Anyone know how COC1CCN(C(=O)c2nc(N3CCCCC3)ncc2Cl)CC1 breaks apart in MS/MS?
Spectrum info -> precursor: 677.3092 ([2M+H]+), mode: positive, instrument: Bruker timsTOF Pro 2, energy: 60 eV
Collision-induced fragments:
Peak m/z = 196.0642 224.0579 253.0853 307.1323 339.1579
Int. = 83 13 15 100 80
ion = [C9H11ClN3+] [C10H11ClN3O+] [C11H14ClN4O+] [C15H20ClN4O+] [C16H24ClN4O2+]
